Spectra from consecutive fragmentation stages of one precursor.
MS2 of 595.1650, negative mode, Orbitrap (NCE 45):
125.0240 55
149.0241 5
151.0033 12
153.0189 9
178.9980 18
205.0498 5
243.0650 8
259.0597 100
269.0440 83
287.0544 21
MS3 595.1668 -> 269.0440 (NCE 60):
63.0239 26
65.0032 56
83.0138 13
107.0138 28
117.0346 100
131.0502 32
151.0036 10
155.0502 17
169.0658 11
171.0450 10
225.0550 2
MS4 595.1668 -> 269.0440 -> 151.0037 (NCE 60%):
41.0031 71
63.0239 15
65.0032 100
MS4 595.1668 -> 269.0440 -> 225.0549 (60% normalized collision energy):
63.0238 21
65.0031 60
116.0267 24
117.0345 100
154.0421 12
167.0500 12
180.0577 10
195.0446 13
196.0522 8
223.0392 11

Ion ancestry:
C27H31O15- -(C12H22O10)-> C15H9O5- -(C8H6O)-> C7H3O4-
C27H31O15- -(C12H22O10)-> C15H9O5- -(CO2)-> C14H9O3-
{"adduct": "[M-H]-", "formula": "C27H32O15", "class": "Flavonoid glycosides", "smiles": "CC1OC(OCC2OC(Oc3cc(O)cc4c3C(=O)C(O)(Cc3ccc(O)cc3)O4)C(O)C(O)C2O)C(O)C(O)C1O"}
